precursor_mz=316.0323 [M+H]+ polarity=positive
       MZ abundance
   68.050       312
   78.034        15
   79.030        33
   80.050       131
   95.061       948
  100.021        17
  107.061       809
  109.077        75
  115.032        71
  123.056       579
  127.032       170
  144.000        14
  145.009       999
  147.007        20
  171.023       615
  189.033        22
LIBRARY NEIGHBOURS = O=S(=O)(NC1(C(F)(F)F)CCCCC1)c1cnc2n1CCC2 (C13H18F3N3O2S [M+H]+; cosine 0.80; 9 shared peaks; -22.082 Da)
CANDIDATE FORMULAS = C12H11ClFN3O2S (+1.8 ppm), C9H12ClF2N3O3S (-1.8 ppm), C12H5N5O6 (+3.3 ppm), C15H10ClN3OS (+5.4 ppm); 74 CHNOPSFCl formulas within 10 ppm
FORMULA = C12H11ClFN3O2S
PRECURSOR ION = C12H12ClFN3O2S+
GROUPS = aniline nitrogen; sulfonamide; benzene ring; imidazole; aryl fluoride; aryl chloride
SMILES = S(=O)(=O)(Nc1ccc(F)c(Cl)c1)c1cnc2n1CCC2
INSTRUMENT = Bruker timsTOF Pro 2
COLLISION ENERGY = 40 eV
CCS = 168.3
